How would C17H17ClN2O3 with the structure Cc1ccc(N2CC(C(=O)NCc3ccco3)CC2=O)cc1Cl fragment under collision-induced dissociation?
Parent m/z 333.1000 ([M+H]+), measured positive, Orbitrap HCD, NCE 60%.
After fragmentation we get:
| m/z | rel. int. |
|---|---|
| 53.0383 | 14 |
| 81.0331 | 100 |
| 154.0415 | 26 |
